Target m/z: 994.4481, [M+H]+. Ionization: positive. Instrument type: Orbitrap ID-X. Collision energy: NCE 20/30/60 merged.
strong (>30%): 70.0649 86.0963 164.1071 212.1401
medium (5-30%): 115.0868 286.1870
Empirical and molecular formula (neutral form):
C43H67N11O12S2
Compound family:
Organic acids and derivatives > Carboxylic acids and derivatives > Amino acids, peptides, and analogues
Metabolite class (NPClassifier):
Amino acids and Peptides > Oligopeptides
Candidate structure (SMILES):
CCOc1ccc(CC2NC(=O)CCSSCC(C(=O)N3CCCC3C(=O)NC(CCCN)C(=O)NCC(N)=O)NC(=O)C(CC(N)=O)NC(=O)C(C(C)O)NC(=O)C(C(C)CC)NC2=O)cc1
Which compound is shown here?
Atosiban
